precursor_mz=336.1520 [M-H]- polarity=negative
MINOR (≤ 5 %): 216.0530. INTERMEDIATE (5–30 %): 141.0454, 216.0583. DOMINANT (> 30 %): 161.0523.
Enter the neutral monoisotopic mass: 337.1590
Identify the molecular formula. C20H20FN3O
Assign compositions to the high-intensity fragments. 216.0583 C11H7FN3O-, 161.0523 C9H6FN2-, 141.0454 C9H5N2-
Name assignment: N-{[3-fluoro-4-(1H-imidazol-1-yl)phenyl]methyl}-2-methyl-2-phenylpropanamide
Give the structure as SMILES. CC(C)(C(=O)NCc1ccc(-n2ccnc2)c(F)c1)c1ccccc1
MS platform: Bruker timsTOF Pro 2
Collision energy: 40 eV
CCS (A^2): 186.9
